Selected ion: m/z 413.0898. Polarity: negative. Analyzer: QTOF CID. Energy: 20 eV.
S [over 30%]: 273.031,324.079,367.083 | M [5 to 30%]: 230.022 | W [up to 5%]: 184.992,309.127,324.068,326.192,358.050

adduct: [M+HCOO]-
neutral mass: 368.0919
precursor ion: C16H19Cl2N6O3-
fragments: 367.083 C15H17Cl2N6O-, 273.031 C10H11Cl2N4O-
neutral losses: CH2O2 (formic acid from the adduct) to 367.083
formula: C15H18Cl2N6O
name: 4-(3,5-dichloropyridin-2-yl)-N-[(3-methyl-1H-pyrazol-4-yl)methyl]piperazine-1-carboxamide
smiles: c1[nH]nc(C)c1CNC(=O)N1CCN(c2ncc(Cl)cc2Cl)CC1
